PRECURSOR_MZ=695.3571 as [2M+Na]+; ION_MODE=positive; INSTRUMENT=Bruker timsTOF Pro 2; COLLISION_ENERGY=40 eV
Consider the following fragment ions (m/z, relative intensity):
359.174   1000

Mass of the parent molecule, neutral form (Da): 336.1849. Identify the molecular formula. C18H25FN2O3. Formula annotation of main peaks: 359.174 C18H25FN2NaO3+.
